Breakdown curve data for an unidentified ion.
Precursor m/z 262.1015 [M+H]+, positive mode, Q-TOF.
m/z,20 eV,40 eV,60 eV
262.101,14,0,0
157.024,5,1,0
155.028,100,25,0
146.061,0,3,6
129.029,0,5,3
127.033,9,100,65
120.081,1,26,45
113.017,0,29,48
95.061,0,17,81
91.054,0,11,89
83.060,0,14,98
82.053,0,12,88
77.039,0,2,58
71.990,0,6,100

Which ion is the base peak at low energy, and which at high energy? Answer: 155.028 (C6H7N2OS+) and 71.990 (C2H2NS+), respectively.
Fragments: 155.028 C6H7N2OS+; 127.033 C5H7N2S+; 120.081 C8H10N+; 113.017 C4H5N2S+; 91.054 C7H7+; 83.060 C4H7N2+; 82.053 C4H6N2+; 77.039 C6H5+
Formula: C13H15N3OS
Smiles: S(CC(=O)N(C)c1ccccc1)c1nccn1C
